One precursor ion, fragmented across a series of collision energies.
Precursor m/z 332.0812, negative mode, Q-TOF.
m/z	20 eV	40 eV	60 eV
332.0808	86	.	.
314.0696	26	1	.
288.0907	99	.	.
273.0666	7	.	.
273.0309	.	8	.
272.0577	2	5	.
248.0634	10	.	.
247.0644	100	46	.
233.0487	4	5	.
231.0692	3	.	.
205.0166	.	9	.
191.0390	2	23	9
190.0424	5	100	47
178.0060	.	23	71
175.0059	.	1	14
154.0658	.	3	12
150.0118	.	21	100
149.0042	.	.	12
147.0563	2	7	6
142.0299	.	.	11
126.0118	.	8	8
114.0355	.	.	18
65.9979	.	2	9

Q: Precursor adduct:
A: [M-H]-
Q: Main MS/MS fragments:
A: 314.0696 C16H13ClN3O2-; 288.0907 C15H15ClN3O-; 191.0390 C10H8ClN2-; 175.0059 C9H4ClN2-
Q: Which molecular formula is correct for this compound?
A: C16H16ClN3O3
Q: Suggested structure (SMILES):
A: Cc1nn(-c2ccc(Cl)cc2)cc1C(=O)N(CC(=O)O)C1CC1
